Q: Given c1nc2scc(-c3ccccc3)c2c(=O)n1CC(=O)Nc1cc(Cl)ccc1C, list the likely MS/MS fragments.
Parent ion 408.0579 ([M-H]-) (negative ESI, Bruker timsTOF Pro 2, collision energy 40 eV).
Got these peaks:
**S (over 30%)** 227.0284 [C12H7N2OS-]	241.0444 [C13H9N2OS-]
**M (5 to 30%)** 133.0120	159.0283
**W (up to 5%)** 213.0473
CCS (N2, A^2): 200.6
